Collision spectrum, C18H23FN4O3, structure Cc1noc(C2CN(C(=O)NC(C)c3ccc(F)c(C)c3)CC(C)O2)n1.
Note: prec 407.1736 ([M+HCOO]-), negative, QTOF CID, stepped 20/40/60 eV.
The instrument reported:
INTENSE: 125.0355, 182.0934, 361.1674
MODERATE: 98.0603, 138.0671, 235.1252
FAINT: 178.0680, 277.1362
